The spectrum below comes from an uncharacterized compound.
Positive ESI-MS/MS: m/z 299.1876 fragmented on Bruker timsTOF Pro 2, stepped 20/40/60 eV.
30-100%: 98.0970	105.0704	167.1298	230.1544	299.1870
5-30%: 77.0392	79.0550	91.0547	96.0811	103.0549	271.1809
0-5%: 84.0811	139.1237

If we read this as [M+H]+, the neutral should be 299.1876 - 1.0073 = 298.1803 Da.
Of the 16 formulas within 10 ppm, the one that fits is C17H22N4O (+3.2 ppm, RDBE 9).
What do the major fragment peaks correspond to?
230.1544 C15H20NO+, loss of C2H3N3
167.1298 C8H15N4+, loss of C9H8O
105.0704 C8H9+, loss of C9H14N4O
103.0549 C8H7+, loss of C9H16N4O
98.0970 C6H12N+, loss of C11H11N3O
96.0811 C6H10N+, loss of C11H13N3O
91.0547 C7H7+, loss of C10H16N4O; benzyl/tropylium
Matched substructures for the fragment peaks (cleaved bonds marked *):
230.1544 *CC1CCCN(C(=O)CCc2ccccc2)C1
167.1298 *N1CCCC(Cn2ccnn2)C1
105.0704 *CCc1ccccc1
103.0549 *CCc1ccccc1
Record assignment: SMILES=c1cccc(CCC(=O)N2CCCC(Cn3ccnn3)C2)c1; formula=C17H22N4O
